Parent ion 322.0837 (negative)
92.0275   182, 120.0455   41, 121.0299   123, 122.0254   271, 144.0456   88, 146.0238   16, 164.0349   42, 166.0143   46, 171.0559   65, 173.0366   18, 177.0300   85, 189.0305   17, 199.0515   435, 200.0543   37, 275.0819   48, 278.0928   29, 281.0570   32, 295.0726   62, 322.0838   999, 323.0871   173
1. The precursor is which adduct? [M-H]-
2. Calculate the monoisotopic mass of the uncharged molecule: 323.0906
3. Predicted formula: C17H13N3O4
4. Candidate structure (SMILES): O=C(NCc1coc(-c2ccccc2)n1)c1cccc([N+](=O)[O-])c1
5. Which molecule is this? 3-nitro-N-[(2-phenyl-1,3-oxazol-4-yl)methyl]benzamide
6. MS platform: Bruker timsTOF Pro 2
7. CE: stepped 20/40/60 eV
8. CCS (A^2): 181.1
